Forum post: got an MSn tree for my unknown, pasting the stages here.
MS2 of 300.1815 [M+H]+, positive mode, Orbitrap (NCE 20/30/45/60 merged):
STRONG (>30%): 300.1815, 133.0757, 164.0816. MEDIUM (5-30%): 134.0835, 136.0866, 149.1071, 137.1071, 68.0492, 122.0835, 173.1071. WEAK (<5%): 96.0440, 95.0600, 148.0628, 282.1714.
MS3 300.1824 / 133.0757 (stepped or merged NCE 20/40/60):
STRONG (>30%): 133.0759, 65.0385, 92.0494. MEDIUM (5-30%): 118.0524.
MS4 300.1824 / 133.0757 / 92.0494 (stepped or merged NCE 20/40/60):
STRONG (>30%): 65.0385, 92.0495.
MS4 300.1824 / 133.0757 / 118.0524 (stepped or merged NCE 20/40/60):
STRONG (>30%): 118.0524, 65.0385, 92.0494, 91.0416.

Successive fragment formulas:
C16H22N5O+, minus C8H13N3O gives C8H9N2+, minus C2H3N gives C6H6N+
C16H22N5O+, minus C8H13N3O gives C8H9N2+, minus CH3 gives C7H6N2+
Formula	C16H21N5O
Smiles	Cc1nc2n(n1)CC(C(=O)Nc1ccccc1N(C)C)CC2
